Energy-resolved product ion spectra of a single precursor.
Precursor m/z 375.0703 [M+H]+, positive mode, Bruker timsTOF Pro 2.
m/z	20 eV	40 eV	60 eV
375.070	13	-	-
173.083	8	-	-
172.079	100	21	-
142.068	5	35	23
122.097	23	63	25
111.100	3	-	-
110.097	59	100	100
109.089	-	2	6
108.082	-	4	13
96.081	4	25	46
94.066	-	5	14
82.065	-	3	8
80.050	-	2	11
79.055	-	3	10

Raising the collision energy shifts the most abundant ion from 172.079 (C8H14NOS+) to 110.097 (C7H12N+).
FRAGMENTS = 172.079 C8H14NOS+, 142.068 C7H12NS+, 122.097 C8H12N+, 110.097 C7H12N+, 108.082 C7H10N+, 96.081 C6H10N+, 94.066 C6H8N+, 80.050 C5H6N+
FORMULA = C16H20Cl2N2O2S
SMILES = O=C(Cc1c(Cl)cccc1Cl)N=S1(=O)CCCC2(CCCN2)C1
